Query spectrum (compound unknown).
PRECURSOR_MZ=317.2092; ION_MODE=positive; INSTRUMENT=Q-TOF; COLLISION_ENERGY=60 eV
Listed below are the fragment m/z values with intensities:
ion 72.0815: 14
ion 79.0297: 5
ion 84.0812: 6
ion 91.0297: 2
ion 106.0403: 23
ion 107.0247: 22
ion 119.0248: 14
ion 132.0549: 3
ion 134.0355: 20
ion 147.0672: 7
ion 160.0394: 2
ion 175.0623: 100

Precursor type [M+H]+; M(neutral) = 317.2092 - 1.0073 = 316.2019 Da.
Exam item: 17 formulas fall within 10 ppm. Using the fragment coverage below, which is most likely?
C13H25FN6O2 -1.2 ppm, 87%
C8H26ClFN10 +1.5 ppm, 62%
C16H24N6O +2.4 ppm, 100%
C14H29N4O2P -2.8 ppm, 57%
C16H32N2S2 +3.9 ppm, 56%
best_formula=C16H24N6O ppm_error=+2.4 rdbe=8
Interpretation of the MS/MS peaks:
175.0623 C8H7N4O+, loss of C8H18N2
147.0672 C7H7N4+, loss of C9H18N2O
84.0812 C5H10N+, loss of C11H15N5O
79.0297 C4H3N2+, loss of C12H22N4O
72.0815 C4H10N+, loss of C12H15N5O
Which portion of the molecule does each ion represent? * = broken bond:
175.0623 *C(=O)Nc1ccc2nc(C)nn2c1
147.0672 *Nc1ccc2nc(C)nn2c1
72.0815 *CN(C)CC
Structure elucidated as CCN(C)CC1CCN(C(=O)Nc2ccc3nc(C)nn3c2)C1; its formula is C16H24N6O.
Isomers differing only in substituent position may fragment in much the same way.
